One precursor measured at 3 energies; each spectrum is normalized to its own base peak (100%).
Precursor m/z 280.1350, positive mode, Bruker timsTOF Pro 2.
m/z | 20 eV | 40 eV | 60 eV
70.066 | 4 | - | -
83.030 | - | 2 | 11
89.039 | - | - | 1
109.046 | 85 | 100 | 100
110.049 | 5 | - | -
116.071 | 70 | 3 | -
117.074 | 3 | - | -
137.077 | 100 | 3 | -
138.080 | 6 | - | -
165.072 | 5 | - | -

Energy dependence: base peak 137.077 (C9H10F+) at low CE -> 109.046 (C7H6F+) at high CE.
ADDUCT: [M+H]+
FRAGMENTS: 137.077 C9H10F+; 116.071 C5H10NO2+; 109.046 C7H6F+
FORMULA: C15H18FNO3
SMILES: CC(Cc1ccccc1F)C(=O)N(CC(=O)O)C1CC1
